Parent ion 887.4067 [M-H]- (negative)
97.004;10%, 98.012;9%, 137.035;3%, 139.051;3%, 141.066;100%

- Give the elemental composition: C49H54F2N8O6
- Compound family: Fluorenes
- What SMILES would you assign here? c1c(-c2ccc3nc(C4C5CCC(C5)N4C(=O)C(NC(=O)OC)C(C)C)[nH]c3c2)ccc2c1C(F)(F)c1cc(-c3cnc(C4CC5(CC5)CN4C(=O)C(NC(=O)OC)C(C)C)[nH]3)ccc1-2
- Which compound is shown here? Ledipasvir
- Which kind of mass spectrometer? Orbitrap ID-X
- CE: NCE 60
